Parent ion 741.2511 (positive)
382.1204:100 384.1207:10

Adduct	[2M+Na]+
Neutral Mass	359.1304
Formula	C18H21N3O3S
Instrument	Bruker timsTOF Pro 2
Collision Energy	stepped 20/40/60 eV
Ccs	267.4
